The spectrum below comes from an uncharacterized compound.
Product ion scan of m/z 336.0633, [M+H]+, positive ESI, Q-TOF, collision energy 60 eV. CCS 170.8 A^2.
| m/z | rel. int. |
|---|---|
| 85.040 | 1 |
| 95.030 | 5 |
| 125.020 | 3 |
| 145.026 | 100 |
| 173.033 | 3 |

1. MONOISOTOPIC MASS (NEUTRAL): 335.0551
2. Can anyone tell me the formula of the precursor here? C12H13F3N3O3S+
3. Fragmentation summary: 145.026 C7H4F3+, 125.020 C7H3F2+
4. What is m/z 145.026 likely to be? C7H4F3+
5. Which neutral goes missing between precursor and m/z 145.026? C5H9N3O3S
6. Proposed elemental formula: C12H12F3N3O3S
7. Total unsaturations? 7
8. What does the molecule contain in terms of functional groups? sulfonamide, benzene ring, trifluoromethyl
9. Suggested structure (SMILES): Cc1noc(C(C)NS(=O)(=O)c2cccc(C(F)(F)F)c2)n1
